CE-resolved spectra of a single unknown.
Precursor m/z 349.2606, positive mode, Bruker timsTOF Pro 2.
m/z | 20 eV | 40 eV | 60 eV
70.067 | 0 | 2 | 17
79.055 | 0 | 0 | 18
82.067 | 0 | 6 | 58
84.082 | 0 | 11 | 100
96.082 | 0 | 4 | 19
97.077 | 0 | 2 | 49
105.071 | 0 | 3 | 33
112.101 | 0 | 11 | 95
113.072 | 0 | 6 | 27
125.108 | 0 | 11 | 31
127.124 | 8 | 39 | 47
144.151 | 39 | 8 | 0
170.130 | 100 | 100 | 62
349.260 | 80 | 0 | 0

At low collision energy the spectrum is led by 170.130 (C8H16N3O+); at high energy, 84.082 (C5H10N+) takes over.
Adduct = [M+H]+
Fragments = 170.130 C8H16N3O+; 144.151 C7H18N3+; 127.124 C7H15N2+; 125.108 C7H13N2+; 113.072 C5H9N2O+; 112.101 C6H12N2+; 105.071 C8H9+; 97.077 C5H9N2+
Formula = C19H32N4O2
Smiles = O(Cc1cccc(CNC(=O)NCC2CN(C)CCN2C)c1)C(C)C
